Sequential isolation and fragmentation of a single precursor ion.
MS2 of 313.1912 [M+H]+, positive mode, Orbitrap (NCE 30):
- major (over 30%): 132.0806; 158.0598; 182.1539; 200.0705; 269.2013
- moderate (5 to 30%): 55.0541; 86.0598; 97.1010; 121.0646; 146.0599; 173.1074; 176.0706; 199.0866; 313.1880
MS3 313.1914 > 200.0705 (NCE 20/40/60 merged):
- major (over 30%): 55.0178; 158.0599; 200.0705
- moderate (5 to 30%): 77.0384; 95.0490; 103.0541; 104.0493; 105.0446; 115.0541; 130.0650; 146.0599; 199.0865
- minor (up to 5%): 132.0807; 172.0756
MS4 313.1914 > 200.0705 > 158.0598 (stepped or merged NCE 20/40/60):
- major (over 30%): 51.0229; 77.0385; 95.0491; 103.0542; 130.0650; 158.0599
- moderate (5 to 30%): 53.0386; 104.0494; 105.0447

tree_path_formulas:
C19H25N2O2+ -(C7H15N)-> C12H10NO2+ -(C2H2O)-> C10H8NO+
Formula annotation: C19H24N2O2
2D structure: O=C(CCc1conc1-c1ccccc1)NCC1CCCCC1
Name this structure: N-(CYCLOHEXYLMETHYL)-3-(3-PHENYL-1,2-OXAZOL-4-YL)PROPANAMIDE
